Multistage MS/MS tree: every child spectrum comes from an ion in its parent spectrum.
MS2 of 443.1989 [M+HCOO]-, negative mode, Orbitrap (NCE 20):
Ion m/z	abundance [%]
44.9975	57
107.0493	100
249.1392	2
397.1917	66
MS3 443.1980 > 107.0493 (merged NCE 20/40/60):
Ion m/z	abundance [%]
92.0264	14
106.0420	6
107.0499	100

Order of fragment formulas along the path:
C24H28FN2O5- -(C17H21FN2O4)-> C7H7O-
Suggest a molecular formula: C23H27FN2O3
SMILES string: Cc1cccc(OCC(=O)N2CCCC(C)(C(=O)NCc3cccc(F)c3)C2)c1
Name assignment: N-[(3-FLUOROPHENYL)METHYL]-3-METHYL-1-[2-(3-METHYLPHENOXY)ACETYL]PIPERIDINE-3-CARBOXAMIDE
